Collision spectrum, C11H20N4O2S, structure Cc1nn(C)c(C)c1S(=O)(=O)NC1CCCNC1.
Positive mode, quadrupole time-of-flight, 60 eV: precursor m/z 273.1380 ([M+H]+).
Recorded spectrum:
67.0542 -- 3,
70.0651 -- 10,
80.0505 -- 2,
82.0655 -- 5,
84.0808 -- 100,
95.0583 -- 2,
95.0614 -- 4,
96.0686 -- 3,
109.0759 -- 7,
111.0920 -- 66
CCS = 162.4
